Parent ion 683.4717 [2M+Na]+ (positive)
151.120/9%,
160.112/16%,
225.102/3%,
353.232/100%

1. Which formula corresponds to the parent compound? C19H30N4O
2. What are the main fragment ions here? 353.232 C19H30N4NaO+; 160.112 C11H14N+; 151.120 C7H16N2Na+
3. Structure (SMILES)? CN(C)C1CCCN(C(=O)NCc2ccccc2N2CCCC2)C1
4. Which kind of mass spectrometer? Bruker timsTOF Pro 2
5. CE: stepped 20/40/60 eV
6. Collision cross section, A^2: 254.6
